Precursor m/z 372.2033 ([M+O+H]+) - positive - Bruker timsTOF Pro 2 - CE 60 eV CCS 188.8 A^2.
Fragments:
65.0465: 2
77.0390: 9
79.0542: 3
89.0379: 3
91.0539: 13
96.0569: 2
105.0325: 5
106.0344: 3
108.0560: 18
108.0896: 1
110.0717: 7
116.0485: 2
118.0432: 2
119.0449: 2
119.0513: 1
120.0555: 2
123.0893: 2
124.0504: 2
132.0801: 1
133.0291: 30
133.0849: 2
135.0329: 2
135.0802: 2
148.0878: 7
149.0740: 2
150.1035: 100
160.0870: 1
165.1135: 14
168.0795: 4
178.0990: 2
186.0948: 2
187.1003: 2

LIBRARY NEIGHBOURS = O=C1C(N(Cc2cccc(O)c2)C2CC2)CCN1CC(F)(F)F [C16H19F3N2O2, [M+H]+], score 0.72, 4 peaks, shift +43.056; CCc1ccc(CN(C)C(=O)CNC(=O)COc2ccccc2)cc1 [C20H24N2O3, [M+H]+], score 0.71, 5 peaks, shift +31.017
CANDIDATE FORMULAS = C10H27FN9O2P (+0.5 ppm), C19H25N5O2 (+0.8 ppm), C19H33NOS2 (+2.1 ppm), C17H30N3O3P (-3.9 ppm), C15H33NO6S (-4.9 ppm); 32 CHNOPSFCl formulas within 10 ppm
FORMULA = C19H25N5O2
PRECURSOR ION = C19H26N5O3+
FRAGMENTS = 165.1135 C8H13N4+, 150.1035 C8H12N3+, 108.0560 C5H6N3+, 91.0539 C7H7+, 77.0390 C6H5+
SMILES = CN(C)Cc1ccccc1C(=O)NC1CCCN(c2ccn(C)n2)C1=O
